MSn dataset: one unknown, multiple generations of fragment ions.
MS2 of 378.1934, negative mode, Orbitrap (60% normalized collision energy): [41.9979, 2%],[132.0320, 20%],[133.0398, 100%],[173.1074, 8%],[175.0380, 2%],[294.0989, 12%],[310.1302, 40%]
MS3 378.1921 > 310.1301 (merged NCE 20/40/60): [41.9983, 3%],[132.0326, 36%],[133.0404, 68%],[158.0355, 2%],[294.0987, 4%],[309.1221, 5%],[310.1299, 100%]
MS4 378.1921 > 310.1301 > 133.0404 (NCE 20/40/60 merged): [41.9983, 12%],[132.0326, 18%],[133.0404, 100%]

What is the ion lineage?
C21H24N5O2- -(C5H8)-> C16H16N5O2- -(C9H11N3O)-> C7H5N2O-
{"adduct": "[M-H]-", "formula": "C21H25N5O2", "smiles": "CN(C)c1cc(CNC(=O)c2ccc3c(c2)[nH]c(=O)n3C2CCCC2)ccn1"}
